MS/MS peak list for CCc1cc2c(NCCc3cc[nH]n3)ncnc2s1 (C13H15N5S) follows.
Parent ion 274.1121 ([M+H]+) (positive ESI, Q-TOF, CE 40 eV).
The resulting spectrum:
95.061 <100> [C5H7N2+]  180.060 <63> [C8H10N3S+]  192.060 <29> [C9H10N3S+]  165.037 <18> [C7H7N3S+]  163.033 <18> [C8H7N2S+]  164.039 <10> [C8H8N2S+]  177.037 <3> [C8H7N3S+]  274.113 <3> [C13H16N5S+]
CCS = 162.4
